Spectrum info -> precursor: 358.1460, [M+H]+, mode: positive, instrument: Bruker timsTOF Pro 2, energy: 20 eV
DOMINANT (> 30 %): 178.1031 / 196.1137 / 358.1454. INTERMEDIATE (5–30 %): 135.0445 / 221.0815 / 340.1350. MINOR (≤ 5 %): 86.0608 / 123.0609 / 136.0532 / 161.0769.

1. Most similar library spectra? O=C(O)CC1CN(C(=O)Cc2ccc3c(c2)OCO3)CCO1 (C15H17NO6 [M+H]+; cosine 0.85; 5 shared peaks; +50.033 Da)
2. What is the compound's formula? C20H20FNO4
3. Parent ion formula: C20H21FNO4+
4. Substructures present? carboxylic acid, amide, benzene ring, morpholine, aryl fluoride
5. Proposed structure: C1(C)CN(C(=O)Cc2ccc(C(=O)O)cc2)CC(c2ccc(F)cc2)O1
